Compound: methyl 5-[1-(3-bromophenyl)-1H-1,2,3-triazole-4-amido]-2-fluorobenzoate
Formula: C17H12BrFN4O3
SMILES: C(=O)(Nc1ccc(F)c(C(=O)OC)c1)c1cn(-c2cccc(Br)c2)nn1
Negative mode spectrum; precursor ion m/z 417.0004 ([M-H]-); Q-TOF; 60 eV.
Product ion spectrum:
M/Z | 78.9203 | 87.0113 | 192.0443 | 132.0294 | 89.0259 | 133.0322 | 134.0358 | 148.0197 | 133.0403 | 109.0349 | 193.9593
RA | 100.0 | 6.6 | 6.4 | 5.7 | 5.5 | 5.4 | 4.9 | 4.4 | 3.4 | 2.9 | 2.4
label | Br- | - | - | - | - | - | - | - | - | - | -
CCS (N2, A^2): 195.7
